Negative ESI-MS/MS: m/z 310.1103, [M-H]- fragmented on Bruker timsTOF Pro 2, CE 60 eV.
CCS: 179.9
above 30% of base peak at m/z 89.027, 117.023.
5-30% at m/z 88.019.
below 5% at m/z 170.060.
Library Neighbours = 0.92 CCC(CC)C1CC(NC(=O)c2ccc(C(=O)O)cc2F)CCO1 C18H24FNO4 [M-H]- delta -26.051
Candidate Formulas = C16H14FN5O (-2.1 ppm), C15H18FNO5 (+2.2 ppm), C6H17F4N7OS (+7.8 ppm); 36 CHNOPSFCl formulas within 10 ppm
Formula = C15H18FNO5
Smiles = COCC1(NC(=O)c2ccc(C(=O)O)cc2F)CCOCC1
